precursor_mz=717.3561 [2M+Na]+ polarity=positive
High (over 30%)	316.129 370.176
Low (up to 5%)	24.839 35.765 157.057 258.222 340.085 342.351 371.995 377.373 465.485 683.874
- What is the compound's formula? C18H25N3O4
- Which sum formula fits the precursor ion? C36H50N6NaO8+
- Substructures: amide, morpholine
- What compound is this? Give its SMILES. CCC1CN(C(=O)c2cnc(OCC3CC3)cn2)CC2(CCOC2)O1
- Instrument: Bruker timsTOF Pro 2
- Energy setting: 60 eV
- CCS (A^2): 279.6
